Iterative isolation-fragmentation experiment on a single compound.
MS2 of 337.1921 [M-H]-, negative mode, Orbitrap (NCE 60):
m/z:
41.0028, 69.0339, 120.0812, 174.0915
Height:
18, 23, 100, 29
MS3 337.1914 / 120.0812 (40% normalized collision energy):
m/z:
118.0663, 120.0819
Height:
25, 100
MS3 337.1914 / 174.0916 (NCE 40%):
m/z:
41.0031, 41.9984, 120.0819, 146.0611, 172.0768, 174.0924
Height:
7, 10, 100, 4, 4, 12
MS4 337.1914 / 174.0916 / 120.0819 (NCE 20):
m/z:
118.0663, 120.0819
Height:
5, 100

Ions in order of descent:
C21H25N2O2-, minus C13H15NO2 gives C8H10N-
C21H25N2O2-, minus C10H13NO gives C11H12NO-, minus C3H2O gives C8H10N-
Formula	C21H26N2O2
Smiles	Cc1ccc(NC(=O)CCCC(=O)Nc2ccc(C)c(C)c2)cc1C
Name	N,N'-bis(3,4-dimethylphenyl)pentanediamide
